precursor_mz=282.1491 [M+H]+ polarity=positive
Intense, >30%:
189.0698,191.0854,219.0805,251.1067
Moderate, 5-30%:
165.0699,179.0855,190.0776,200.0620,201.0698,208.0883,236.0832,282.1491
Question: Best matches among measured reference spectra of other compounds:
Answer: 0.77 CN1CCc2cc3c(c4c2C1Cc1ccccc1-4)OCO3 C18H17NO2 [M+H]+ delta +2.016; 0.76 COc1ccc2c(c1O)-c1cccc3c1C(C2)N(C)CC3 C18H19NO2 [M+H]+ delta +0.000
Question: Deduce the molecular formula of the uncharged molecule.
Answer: C18H19NO2
Question: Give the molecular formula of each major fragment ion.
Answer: 251.1067 C17H15O2+, 219.0805 C16H11O+, 191.0854 C15H11+
Question: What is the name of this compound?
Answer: (-)-Lirinidine
Question: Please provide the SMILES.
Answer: COc1cc2c3c(c1O)-c1ccccc1CC3N(C)CC2
Question: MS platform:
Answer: Orbitrap ID-X, MSn scans merged into one pseudo-MS2
Question: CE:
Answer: stepped or merged NCE 20/30/40/60
